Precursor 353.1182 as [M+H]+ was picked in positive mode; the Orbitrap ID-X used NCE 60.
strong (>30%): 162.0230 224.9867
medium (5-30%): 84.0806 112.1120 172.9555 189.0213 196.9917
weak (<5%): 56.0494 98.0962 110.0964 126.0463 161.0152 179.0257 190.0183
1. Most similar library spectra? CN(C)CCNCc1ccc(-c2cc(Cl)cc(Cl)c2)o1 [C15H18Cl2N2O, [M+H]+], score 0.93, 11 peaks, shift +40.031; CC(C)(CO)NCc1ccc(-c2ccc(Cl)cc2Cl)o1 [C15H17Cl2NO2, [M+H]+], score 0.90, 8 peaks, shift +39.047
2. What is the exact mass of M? 352.1109
3. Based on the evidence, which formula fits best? C18H22Cl2N2O
4. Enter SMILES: CCN1CCCC1CNCc1ccc(-c2cc(Cl)ccc2Cl)o1
5. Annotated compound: 1-[5-(2,5-dichlorophenyl)furan-2-yl]-N-[(1-ethylpyrrolidin-2-yl)methyl]methanamine
